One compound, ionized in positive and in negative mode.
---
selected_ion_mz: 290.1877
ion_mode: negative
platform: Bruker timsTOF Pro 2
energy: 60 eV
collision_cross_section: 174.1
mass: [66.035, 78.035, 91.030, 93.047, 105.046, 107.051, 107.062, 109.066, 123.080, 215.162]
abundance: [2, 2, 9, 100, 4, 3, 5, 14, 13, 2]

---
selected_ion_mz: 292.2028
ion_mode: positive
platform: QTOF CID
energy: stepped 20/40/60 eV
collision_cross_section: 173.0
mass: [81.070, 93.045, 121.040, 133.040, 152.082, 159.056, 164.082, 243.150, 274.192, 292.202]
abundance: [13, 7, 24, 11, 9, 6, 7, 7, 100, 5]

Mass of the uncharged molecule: 291.1950 from 290.1877 as [M-H]-; 291.1955 from 292.2028 as [M+H]+.
Question: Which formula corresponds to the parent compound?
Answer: C16H25N3O2
Question: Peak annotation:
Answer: from the [M-H]- precursor, 123.080 C8H11O-, 109.066 C7H9O-, 107.062 C6H7N2-, 93.047 C5H5N2-, 91.030 C5H3N2-
Question: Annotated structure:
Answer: CNC(=O)c1cccnc1NCC1(O)CCCC(C)(C)C1
